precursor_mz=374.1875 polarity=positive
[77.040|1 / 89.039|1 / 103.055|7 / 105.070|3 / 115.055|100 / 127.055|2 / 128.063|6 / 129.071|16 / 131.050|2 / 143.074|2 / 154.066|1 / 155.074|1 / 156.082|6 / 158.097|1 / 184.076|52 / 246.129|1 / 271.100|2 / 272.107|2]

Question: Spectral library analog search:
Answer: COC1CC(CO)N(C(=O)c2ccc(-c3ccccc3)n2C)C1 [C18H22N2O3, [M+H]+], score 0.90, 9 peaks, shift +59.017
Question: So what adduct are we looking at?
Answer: [M+H]+
Question: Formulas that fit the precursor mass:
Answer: C14H32ClN3O4S (0.0 ppm), C23H23N3O2 (+3.2 ppm), C15H30ClF2N3OS (+9.7 ppm); 67 CHNOPSFCl formulas within 10 ppm
Question: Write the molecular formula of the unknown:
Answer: C23H23N3O2
Question: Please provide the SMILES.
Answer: Cn1c(C(=O)N2CCNC(=O)CC2c2ccccc2)ccc1-c1ccccc1
Question: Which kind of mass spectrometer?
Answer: Bruker timsTOF Pro 2
Question: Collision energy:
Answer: 60 eV
Question: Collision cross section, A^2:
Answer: 192.1
